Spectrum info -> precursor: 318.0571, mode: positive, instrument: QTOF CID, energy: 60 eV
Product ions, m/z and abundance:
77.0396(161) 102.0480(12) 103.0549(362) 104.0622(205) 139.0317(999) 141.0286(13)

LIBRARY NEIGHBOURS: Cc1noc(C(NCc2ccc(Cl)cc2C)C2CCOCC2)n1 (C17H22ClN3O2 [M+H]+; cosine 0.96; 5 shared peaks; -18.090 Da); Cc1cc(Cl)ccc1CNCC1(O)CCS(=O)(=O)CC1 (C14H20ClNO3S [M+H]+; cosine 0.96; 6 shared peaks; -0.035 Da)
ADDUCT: [M+H]+
CANDIDATE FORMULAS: C8H11ClF3N5O3 (-1.4 ppm), C8H13F2N3O6S (+1.6 ppm), C13H16ClNO4S (+3.0 ppm), C8H17Cl2N5O2S (+5.7 ppm); 71 CHNOPSFCl formulas within 10 ppm
FORMULA: C13H16ClNO4S
DIAGNOSTIC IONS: 77.0396 = phenyl
SMILES: Cc1ccc(CC(=O)NC2CS(=O)(=O)CC2O)c(Cl)c1
